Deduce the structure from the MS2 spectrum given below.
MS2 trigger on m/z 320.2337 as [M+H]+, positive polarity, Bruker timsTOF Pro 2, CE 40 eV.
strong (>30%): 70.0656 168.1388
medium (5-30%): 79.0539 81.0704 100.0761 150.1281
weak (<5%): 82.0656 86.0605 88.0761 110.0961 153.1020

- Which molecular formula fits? C18H29N3O2
- Top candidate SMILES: CN(C)Cc1cc(OC2CCN(C3CCCCC3O)C2)ccn1
